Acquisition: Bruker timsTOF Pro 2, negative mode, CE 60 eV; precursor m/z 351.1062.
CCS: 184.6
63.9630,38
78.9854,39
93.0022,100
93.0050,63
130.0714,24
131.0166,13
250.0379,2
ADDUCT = [M+HCOO]-
CANDIDATE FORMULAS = C11H22Cl2F2N2O (+0.9 ppm), C12H22N2O3S2 (+2.7 ppm), C10H13F3N6O2 (+9.1 ppm); 47 CHNOPSFCl formulas within 10 ppm
FORMULA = C12H22N2O3S2
FRAGMENTS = 131.0166 C5H7O2S-; 130.0714 C6H12NS-; 93.0022 C2H5O2S-; 78.9854 CH3O2S-; 63.9630 O2S-
SMILES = CC1(CNC(=O)NC2CCCS(=O)(=O)C2)CCCS1
